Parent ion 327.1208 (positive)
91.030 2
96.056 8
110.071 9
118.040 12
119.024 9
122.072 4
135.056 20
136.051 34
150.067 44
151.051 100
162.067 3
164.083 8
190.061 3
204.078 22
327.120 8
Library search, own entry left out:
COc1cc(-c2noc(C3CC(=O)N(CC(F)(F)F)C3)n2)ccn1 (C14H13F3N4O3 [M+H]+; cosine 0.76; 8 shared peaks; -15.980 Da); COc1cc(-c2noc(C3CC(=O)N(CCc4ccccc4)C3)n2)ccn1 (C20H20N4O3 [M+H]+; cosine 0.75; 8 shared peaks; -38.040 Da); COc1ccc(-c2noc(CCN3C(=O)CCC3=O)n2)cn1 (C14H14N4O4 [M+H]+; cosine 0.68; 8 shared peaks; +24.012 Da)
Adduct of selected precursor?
[M+H]+
Monoisotopic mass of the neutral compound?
326.1127
What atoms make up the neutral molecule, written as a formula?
C15H14N6O3
Top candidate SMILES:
COc1cc(-c2noc(C3CC(=O)N(c4cn[nH]c4)C3)n2)ccn1
Instrument:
Bruker timsTOF Pro 2
CE:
40 eV
CCS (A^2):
180.4
